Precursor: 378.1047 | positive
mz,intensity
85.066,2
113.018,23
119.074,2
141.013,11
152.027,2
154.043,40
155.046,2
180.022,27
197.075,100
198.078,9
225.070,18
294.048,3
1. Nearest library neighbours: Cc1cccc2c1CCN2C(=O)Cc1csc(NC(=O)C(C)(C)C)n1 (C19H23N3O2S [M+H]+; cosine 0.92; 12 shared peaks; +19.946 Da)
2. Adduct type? [M+H]+
3. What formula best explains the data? C18H20ClN3O2S
4. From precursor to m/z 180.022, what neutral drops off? C9H14N2OS
5. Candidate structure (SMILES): CC(C)(C)C(=O)Nc1nc(CC(=O)N2CCc3c(Cl)cccc32)cs1
6. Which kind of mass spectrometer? Bruker timsTOF Pro 2
7. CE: 40 eV
8. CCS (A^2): 197.0
